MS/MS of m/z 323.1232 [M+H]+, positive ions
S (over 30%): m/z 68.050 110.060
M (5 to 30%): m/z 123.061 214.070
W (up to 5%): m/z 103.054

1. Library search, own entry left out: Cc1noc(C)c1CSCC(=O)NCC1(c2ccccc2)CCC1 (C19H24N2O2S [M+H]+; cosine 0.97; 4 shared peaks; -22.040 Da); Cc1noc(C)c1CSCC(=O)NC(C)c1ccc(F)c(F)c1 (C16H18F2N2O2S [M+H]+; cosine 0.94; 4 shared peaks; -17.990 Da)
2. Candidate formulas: C17H23O2PS (+0.9 ppm), C10H18F4N2O5 (+2.3 ppm), C16H19FN2O2S (+2.5 ppm), C10H21F3N2O4S (-4.6 ppm), C12H19FN2O7 (-5.3 ppm); 60 CHNOPSFCl formulas within 10 ppm
3. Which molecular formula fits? C16H19FN2O2S
4. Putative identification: 2-{[(3,5-dimethyl-1,2-oxazol-4-yl)methyl]sulfanyl}-N-[2-(4-fluorophenyl)ethyl]acetamide
5. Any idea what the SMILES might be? n1oc(C)c(CSCC(=O)NCCc2ccc(F)cc2)c1C
6. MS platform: Bruker timsTOF Pro 2
7. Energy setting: stepped 20/40/60 eV
8. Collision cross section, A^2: 164.8
